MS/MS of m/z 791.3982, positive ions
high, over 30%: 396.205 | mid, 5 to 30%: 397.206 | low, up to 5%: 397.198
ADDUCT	[2M+H]+
FORMULA	C21H25N5O3
INSTRUMENT	Bruker timsTOF Pro 2
COLLISION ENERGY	20/40/60 eV combined
CCS	288.4
